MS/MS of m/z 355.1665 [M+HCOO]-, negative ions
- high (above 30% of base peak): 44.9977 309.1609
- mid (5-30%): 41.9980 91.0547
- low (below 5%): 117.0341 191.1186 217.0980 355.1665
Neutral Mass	310.1681
Formula	C19H22N2O2
Fragments	309.1609 C19H21N2O2-, 91.0547 C7H7-, 41.9980 CNO-
Neutral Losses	CH2O2 (formic acid from the adduct) to 309.1609
Diagnostic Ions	41.9980 = cyanate
Class	Benzenoids / Benzene and substituted derivatives
Smiles	O=C(Cc1ccccc1)NCCCNC(=O)Cc1ccccc1
Instrument	Orbitrap ID-X
Collision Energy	NCE 15/20/60 merged
